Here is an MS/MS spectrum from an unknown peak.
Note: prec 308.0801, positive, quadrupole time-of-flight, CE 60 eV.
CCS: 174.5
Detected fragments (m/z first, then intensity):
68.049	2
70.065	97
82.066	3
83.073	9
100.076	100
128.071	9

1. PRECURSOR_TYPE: [M+H]+
2. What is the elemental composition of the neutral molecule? C14H14ClN3O3
3. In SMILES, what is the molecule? O=C(O)C1CCCN1Cc1nc(-c2cccc(Cl)c2)no1
